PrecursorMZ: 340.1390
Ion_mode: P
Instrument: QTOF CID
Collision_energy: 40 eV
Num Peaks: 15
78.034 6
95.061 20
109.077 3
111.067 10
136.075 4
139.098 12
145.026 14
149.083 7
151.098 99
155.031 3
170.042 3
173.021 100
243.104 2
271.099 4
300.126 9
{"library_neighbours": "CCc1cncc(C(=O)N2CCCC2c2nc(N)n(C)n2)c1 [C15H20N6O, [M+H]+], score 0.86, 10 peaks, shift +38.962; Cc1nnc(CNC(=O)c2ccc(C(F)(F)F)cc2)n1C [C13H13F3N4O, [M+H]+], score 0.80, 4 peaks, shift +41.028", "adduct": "[M+H]+", "formula": "C15H16F3N5O", "precursor_ion": "C15H17F3N5O+", "fragments": "173.021 C8H4F3O+, 151.098 C7H11N4+, 145.026 C7H4F3+", "smiles": "Cn1nc(C2CCCN2C(=O)c2ccc(F)c(C(F)F)c2)nc1N"}
